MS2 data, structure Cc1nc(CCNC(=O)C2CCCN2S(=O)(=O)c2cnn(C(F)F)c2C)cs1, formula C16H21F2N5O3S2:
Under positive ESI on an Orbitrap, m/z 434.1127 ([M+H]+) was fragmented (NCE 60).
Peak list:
|#|mass/charge|RA %|annotation|
|-----|-----|-----|-----|
|1|70.0648|10|C4H8N+|
|2|85.0103|8||
|3|92.0303|11||
|4|126.0370|10|C6H8NS+|
|5|145.0066|2|C4H5N2O2S+|
|6|147.0365|3||
|7|195.0035|100|C5H5F2N2O2S+|
|8|264.0618|5|C9H12F2N3O2S+|
